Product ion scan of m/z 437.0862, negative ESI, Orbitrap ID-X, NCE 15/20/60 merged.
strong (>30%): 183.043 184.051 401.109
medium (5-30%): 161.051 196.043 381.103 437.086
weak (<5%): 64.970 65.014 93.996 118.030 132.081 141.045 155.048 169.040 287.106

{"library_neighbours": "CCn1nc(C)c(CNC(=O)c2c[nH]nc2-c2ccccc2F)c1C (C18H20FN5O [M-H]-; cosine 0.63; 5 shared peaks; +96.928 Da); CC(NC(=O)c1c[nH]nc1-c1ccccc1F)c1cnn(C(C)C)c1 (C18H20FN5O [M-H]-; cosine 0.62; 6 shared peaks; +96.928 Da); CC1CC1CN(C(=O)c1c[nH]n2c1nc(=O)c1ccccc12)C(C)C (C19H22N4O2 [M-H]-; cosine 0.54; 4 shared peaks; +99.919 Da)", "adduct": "[M+Cl]-", "formula": "C19H19FN4O3S", "smiles": "CNS(=O)(=O)c1cccc(C(C)NC(=O)c2cn[nH]c2-c2ccccc2F)c1"}
